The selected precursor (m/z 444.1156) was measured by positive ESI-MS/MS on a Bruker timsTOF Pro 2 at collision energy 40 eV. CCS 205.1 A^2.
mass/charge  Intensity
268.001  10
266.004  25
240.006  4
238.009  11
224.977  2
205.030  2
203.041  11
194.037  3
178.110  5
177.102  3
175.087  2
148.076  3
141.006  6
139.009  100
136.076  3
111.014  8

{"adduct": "[M+H]+", "formula": "C22H22ClN3O3S", "precursor_ion": "C22H23ClN3O3S+", "smiles": "Cc1nc(COc2ccc(Cl)cc2)sc1C(=O)N1CCN(c2ccc(O)cc2)CC1"}
